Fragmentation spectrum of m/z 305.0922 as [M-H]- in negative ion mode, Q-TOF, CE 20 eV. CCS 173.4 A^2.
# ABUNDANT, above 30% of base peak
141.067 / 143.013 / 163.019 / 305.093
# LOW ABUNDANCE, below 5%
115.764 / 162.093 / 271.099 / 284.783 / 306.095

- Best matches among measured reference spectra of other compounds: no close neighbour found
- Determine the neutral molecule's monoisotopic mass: 306.0991
- Suggest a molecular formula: C13H14F4N2O2
- Formula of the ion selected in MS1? C13H13F4N2O2-
- What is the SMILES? CC(C)(CNC(=O)c1cc(C(F)(F)F)ccc1F)C(N)=O
- Exam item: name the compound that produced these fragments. 3-{[2-fluoro-5-(trifluoromethyl)phenyl]formamido}-2,2-dimethylpropanamide
